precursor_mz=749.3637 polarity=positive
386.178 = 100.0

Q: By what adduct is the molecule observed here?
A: [2M+Na]+
Q: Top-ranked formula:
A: C18H23F2N5O
Q: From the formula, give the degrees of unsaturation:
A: 9
Q: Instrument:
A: Bruker timsTOF Pro 2
Q: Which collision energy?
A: 60 eV
Q: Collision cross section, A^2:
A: 262.3
